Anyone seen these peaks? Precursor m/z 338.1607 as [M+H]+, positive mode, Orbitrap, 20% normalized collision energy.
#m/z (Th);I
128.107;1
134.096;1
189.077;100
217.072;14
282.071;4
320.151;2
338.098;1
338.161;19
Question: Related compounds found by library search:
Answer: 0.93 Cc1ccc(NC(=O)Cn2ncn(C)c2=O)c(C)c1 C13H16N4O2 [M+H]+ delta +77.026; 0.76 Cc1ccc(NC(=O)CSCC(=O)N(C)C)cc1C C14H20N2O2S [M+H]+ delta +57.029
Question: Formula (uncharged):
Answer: C18H19N5O2
Question: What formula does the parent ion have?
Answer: C18H20N5O2+
Question: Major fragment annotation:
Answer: 217.072 C10H9N4O2+, 189.077 C9H9N4O+
Question: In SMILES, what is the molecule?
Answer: Cc1c(C)cccc1NC(=O)Cn1nc(-c2ccccn2)n(C)c1=O
